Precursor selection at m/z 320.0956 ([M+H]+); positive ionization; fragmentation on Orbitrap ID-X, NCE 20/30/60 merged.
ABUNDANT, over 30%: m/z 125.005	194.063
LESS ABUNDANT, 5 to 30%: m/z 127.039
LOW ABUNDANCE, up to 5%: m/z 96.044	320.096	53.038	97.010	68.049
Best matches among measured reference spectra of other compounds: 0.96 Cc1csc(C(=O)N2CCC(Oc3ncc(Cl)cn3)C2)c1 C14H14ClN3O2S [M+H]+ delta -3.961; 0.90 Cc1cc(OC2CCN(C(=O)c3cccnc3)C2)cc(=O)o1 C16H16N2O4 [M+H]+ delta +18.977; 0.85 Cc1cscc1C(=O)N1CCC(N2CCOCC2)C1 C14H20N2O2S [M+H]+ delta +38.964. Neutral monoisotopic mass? 319.0878. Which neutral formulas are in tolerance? C15H15FN3O2P (-0.8 ppm), C10H23Cl2N3O2S (-1.5 ppm), C16H17NO4S (+1.5 ppm), C9H14F5N5S (-2.1 ppm), C17H13N5S (-2.6 ppm); 29 CHNOPSFCl formulas within 5 ppm. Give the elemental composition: C16H17NO4S. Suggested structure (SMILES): Cc1cc(OC2CCN(C(=O)c3ccc(C)s3)C2)cc(=O)o1.
